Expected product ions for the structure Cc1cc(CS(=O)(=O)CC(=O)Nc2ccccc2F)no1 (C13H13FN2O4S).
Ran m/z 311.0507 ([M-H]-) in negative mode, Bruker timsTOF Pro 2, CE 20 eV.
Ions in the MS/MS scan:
STRONG (over 30%): 110.061 / 174.023 / 200.002. MEDIUM (5 to 30%): 152.052 / 110.041 / 95.037 / 136.040 / 311.052.
CCS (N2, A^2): 165.6
